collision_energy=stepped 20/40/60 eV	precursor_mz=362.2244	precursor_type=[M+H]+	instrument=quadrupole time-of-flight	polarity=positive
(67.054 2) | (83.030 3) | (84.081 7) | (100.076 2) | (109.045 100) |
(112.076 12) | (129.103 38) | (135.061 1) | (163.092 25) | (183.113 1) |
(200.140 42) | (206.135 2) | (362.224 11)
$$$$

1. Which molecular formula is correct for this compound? C20H28FN3O2
2. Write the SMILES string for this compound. CC(NC(c1ccc(F)cc1)C1CCC1)C(=O)N1CCCC(C(N)=O)C1
